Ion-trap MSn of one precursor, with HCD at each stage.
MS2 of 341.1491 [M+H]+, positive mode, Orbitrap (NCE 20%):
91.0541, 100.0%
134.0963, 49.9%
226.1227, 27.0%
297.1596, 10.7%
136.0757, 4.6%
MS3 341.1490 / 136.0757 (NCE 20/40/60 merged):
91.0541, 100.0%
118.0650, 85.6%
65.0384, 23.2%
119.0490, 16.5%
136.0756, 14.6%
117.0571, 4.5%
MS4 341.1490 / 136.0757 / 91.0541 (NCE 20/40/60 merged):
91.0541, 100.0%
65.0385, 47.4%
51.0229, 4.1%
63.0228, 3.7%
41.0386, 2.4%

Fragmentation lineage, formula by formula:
C19H21N2O4+, minus C11H11NO3 gives C8H10NO+, minus CH3NO gives C7H7+
FORMULA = C19H20N2O4
SMILES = CC(NC(=O)OCc1ccccc1)C(=O)NCC(=O)c1ccccc1
